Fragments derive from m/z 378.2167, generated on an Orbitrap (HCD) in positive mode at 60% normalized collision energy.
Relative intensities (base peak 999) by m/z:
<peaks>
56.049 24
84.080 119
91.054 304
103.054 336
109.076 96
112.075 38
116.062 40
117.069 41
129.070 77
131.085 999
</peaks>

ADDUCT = [M+H]+
DIAGNOSTIC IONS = 84.080 = tetrahydropyridinium (piperidine type)
FORMULA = C23H27N3O2
GROUPS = amide; benzene ring; pyridine; piperidine
SMILES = C1CCC(C(=O)Nc2ccc(C)cn2)CN1C(=O)C1(c2ccccc2)CCC1
